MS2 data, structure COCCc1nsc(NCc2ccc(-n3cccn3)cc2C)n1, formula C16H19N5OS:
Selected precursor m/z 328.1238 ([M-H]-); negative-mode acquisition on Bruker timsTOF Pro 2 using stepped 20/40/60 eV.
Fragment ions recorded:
83.992; 0.09 (C3H2NS-)
116.017; 0.10
158.039; 0.44 (C5H8N3OS-)
211.100; 0.53
328.124; 1.00 (C16H18N5OS-)
